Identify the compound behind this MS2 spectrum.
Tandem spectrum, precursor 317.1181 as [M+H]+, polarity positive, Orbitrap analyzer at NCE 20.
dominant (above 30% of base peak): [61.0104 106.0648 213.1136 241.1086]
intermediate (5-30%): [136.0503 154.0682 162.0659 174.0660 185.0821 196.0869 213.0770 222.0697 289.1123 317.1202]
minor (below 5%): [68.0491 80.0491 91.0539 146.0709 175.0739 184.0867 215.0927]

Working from [M+H]+: M = 317.1181 - 1.0073 = 316.1108 Da.
Candidate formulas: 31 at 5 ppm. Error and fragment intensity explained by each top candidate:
C14H16N6OS +0.6 ppm, 100%
C10H21FN2O6S +1.2 ppm, 63%
C11H17FN6O2S -3.0 ppm, 93%
C12H21N4O2PS -4.6 ppm, 69%
C9H16F4N6S +4.7 ppm, 71%
Record: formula C14H16N6OS; mass accuracy +0.6 ppm; RDBE 10; chosen by fragment support.
Fragments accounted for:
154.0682 C8H12NS+, loss of C6H5N5O
106.0648 C7H8N+, loss of C7H9N5OS
80.0491 C5H6N+, loss of C9H11N5OS
61.0104 C2H5S+, loss of C12H12N6O
Best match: CSCCC(C(=O)Nc1ccn2nnnc2c1)n1cccc1 [C14H16N6OS]
